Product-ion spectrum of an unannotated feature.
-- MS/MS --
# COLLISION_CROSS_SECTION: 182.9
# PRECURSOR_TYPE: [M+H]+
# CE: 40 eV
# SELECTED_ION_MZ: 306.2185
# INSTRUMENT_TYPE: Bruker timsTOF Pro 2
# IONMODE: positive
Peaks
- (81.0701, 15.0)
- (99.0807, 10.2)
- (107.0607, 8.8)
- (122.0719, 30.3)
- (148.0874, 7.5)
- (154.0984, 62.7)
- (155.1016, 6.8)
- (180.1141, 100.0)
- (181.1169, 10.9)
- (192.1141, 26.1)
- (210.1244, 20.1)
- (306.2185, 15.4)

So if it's [M+H]+, the molecule itself is 306.2185 - 1.0073 = 305.2112 Da.
Note: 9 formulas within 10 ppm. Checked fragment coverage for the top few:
C10H27N9S +0.7 ppm, 12%
C14H28FN3O3 -0.8 ppm, 8%
C17H27N3O2 +2.9 ppm, 94%
C12H28ClN7 +5.7 ppm, 54%
C10H24FN9O +8.0 ppm, 29%
C12H28ClN7 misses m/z 154.0984; C17H27N3O2 gets it as C7H12N3O+.
Most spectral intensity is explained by C17H27N3O2; it sits at +2.9 ppm with RDBE 6.
Major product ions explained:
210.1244 C10H16N3O2+, loss of C7H12
192.1141 C10H14N3O+, loss of C7H14O
180.1141 C9H14N3O+, loss of C8H14O
154.0984 C7H12N3O+, loss of C10H16O
122.0719 C6H8N3+, loss of C11H20O2
Which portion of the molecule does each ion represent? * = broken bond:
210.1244 *OCCC(*)Nc1cc(C)nc(COC)n1
154.0984 *Nc1cc(C)nc(COC)n1
122.0719 *Cc1nc(C)cc(N*)n1
Pretty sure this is COCc1nc(C)cc(NC2CCOC3(CCCCC3)C2)n1 - formula checks out as C17H27N3O2.
Why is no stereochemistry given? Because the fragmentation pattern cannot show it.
